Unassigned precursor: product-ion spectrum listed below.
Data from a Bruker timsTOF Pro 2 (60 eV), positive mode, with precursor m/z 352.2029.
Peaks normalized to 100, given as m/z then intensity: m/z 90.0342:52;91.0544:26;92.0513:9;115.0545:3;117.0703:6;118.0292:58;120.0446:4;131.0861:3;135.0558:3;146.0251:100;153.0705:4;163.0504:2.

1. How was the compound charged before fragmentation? [M+H]+
2. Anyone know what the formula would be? C21H25N3O2
3. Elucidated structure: NC(=O)Nc1cccc(C(=O)N2CCC(CCc3ccccc3)CC2)c1
